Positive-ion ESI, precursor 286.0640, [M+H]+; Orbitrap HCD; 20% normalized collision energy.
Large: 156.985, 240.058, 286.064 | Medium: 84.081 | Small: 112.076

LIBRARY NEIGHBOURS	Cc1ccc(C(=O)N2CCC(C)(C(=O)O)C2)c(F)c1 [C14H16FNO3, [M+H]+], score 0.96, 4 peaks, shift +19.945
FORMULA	C13H13ClFNO3
SMILES	CC1(C(=O)O)CCN(C(=O)c2ccc(Cl)cc2F)C1
